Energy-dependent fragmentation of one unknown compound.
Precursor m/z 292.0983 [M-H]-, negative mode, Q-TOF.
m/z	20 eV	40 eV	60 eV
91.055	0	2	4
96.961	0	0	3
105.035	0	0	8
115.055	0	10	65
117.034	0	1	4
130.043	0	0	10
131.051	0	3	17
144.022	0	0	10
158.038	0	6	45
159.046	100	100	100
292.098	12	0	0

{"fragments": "159.046 C10H7O2-; 158.038 C10H6O2-; 131.051 C9H7O-; 115.055 C9H7-", "formula": "C18H15NO3", "smiles": "Cc1ccc(NC(=O)c2cc(=O)c3ccc(C)cc3o2)cc1"}
